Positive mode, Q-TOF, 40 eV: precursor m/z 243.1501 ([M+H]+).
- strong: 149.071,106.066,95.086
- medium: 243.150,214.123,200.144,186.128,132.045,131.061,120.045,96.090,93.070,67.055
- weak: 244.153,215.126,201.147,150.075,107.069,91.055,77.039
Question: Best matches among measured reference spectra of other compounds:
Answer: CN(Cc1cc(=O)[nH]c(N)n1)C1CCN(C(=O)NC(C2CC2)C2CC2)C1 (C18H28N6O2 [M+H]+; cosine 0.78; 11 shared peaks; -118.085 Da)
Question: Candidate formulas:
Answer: C12H19FN2O2 (-1.0 ppm), C7H20ClFN6 (+2.6 ppm), C15H18N2O (+3.8 ppm), C14H23ClO (-3.8 ppm); 7 CHNOPSFCl formulas within 10 ppm
Question: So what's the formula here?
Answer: C15H18N2O
Question: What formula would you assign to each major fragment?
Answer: 149.071 C8H9N2O+, 106.066 C7H8N+, 95.086 C7H11+
Question: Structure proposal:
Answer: C1CC2CC1C(Nc1ccc3c(c1)C(=O)NC3)C2
Question: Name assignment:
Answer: 6-({bicyclo[2.2.1]heptan-2-yl}amino)-2,3-dihydro-1H-isoindol-1-one
